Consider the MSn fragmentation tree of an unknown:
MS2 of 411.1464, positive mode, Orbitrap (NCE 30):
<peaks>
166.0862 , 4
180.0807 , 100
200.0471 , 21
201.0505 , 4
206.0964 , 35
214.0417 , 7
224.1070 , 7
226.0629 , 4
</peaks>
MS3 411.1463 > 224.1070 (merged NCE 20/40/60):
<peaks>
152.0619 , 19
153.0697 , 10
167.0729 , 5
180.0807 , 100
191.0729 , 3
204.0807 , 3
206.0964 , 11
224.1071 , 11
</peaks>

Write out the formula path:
C23H24ClN2O3+ -(C8H10ClNO2)-> C15H14NO+
adduct: [M+H]+
formula: C23H23ClN2O3
smiles: COc1cc(NCC(O)Cn2c3ccccc3c3ccccc32)c(OC)cc1Cl
